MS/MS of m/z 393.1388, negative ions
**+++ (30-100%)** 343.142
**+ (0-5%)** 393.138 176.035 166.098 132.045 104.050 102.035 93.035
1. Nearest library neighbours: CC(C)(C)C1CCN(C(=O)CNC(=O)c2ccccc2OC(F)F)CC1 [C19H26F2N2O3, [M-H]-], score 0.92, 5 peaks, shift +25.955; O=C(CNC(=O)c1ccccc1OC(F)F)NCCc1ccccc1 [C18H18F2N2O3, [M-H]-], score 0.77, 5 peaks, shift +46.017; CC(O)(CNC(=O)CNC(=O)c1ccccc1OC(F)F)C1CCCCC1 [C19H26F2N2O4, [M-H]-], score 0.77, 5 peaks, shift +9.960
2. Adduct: [M-H]-
3. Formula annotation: C18H20F2N4O4
4. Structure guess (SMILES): Cc1noc(C2CCN(C(=O)CNC(=O)c3ccccc3OC(F)F)CC2)n1
5. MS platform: Bruker timsTOF Pro 2
6. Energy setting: stepped 20/40/60 eV
7. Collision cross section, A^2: 191.7
